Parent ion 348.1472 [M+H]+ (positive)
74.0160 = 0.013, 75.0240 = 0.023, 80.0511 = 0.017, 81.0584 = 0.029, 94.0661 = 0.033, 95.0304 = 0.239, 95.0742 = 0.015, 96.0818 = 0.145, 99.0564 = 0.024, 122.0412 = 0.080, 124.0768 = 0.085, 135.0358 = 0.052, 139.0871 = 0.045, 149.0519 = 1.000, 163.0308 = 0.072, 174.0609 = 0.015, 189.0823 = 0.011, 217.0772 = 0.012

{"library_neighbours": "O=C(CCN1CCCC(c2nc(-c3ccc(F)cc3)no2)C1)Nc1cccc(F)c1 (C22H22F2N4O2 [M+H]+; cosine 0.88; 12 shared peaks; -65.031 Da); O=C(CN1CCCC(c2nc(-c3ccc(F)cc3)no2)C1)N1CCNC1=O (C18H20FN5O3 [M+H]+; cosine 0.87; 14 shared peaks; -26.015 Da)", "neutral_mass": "347.1394", "formula": "C16H18FN5O3", "rdbe": "10", "groups": "amide, imide, tertiary amine, urea, benzene ring, piperidine, aryl fluoride", "smiles": "NC(=O)NC(=O)CN1CCCC(c2nc(-c3ccc(F)cc3)no2)C1", "instrument": "Bruker timsTOF Pro 2", "collision_energy": "60 eV", "ccs": "189.1"}
